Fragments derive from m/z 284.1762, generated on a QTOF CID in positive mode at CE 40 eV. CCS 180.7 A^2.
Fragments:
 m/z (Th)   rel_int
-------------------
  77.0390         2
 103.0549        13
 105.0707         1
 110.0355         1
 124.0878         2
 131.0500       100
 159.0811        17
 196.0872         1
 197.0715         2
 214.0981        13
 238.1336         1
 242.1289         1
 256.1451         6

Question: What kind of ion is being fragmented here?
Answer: [M+H]+
Question: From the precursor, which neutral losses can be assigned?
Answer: C2H4 (ethylene) to 256.1451
Question: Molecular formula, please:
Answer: C17H21N3O
Question: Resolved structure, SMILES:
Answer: c1nn(CCC)cc1NC(=O)c1ccc(C2CCC2)cc1
